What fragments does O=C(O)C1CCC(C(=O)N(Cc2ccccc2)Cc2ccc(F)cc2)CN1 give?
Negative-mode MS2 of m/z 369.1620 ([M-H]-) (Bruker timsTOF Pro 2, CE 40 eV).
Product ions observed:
strong (>30%): 109.046
medium (5-30%): 83.051 91.055 95.030 110.061 118.065 149.028 212.088
CCS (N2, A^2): 191.7
